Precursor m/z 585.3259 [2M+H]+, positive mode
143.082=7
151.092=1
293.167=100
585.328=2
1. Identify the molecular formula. C16H21FN2O2
2. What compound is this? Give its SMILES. CCC(NC(=O)C1CCCC(=O)N1)c1ccc(C)c(F)c1
3. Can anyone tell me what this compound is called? (2R)-N-[(1S)-1-(3-fluoro-4-methylphenyl)propyl]-6-oxopiperidine-2-carboxamide
4. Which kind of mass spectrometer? Bruker timsTOF Pro 2
5. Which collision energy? 20 eV
6. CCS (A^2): 222.4
